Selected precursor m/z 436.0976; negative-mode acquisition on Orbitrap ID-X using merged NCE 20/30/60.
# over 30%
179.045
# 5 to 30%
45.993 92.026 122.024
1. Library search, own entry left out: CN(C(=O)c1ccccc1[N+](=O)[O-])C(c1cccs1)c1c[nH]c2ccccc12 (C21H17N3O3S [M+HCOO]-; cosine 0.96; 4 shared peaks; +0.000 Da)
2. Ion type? [M+HCOO]-
3. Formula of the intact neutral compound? C21H17N3O3S
4. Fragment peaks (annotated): 45.993 NO2-
5. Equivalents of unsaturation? 15
6. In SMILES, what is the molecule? CN(C(=O)c1cccc([N+](=O)[O-])c1)C(c1cccs1)c1c[nH]c2ccccc12
